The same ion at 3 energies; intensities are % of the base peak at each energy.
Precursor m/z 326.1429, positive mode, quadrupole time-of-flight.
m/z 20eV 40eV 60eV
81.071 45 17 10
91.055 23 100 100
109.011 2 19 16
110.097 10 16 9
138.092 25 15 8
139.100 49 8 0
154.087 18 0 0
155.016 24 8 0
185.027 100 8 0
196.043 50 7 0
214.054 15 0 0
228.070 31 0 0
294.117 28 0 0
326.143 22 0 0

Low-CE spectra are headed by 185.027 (C8H9O3S+); high-CE spectra are headed by 91.055 (C7H7+).
ADDUCT	[M+H]+
FORMULA	C16H23NO4S
SMILES	COCc1ccccc1S(=O)(=O)N1CCOCC2(CCC2)C1
NAME	9-[2-(methoxymethyl)benzenesulfonyl]-6-oxa-9-azaspiro[3.6]decane
